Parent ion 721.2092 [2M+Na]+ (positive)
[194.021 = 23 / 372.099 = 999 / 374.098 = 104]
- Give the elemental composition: C16H19N3O4S
- SMILES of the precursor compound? CS(=O)(=O)NC1CCCN(C(=O)c2cc3ccccc3[nH]c2=O)C1
- Instrument: Bruker timsTOF Pro 2
- Energy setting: 20/40/60 eV combined
- Collision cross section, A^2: 249.8
